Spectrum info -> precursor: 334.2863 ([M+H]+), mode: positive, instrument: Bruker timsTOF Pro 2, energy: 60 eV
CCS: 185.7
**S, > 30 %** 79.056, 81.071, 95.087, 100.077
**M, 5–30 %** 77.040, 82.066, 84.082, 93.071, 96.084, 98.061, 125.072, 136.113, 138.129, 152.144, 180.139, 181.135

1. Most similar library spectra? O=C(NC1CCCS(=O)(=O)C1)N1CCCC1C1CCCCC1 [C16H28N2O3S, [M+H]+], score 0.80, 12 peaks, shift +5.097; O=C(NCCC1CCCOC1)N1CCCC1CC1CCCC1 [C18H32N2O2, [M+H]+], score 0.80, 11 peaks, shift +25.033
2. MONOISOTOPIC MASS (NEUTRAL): 333.2780
3. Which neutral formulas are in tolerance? C18H40NO2P (-1.9 ppm), C20H35N3O (+3.0 ppm), C13H32FN9 (+7.7 ppm); 6 CHNOPSFCl formulas within 10 ppm
4. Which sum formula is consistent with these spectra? C20H35N3O
5. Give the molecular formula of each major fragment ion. 100.077 C5H10NO+, 95.087 C7H11+, 81.071 C6H9+
6. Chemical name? 2-cyclohexyl-N-[1-(2-methylprop-2-en-1-yl)piperidin-4-yl]pyrrolidine-1-carboxamide
7. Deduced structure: C=C(C)CN1CCC(NC(=O)N2CCCC2C2CCCCC2)CC1
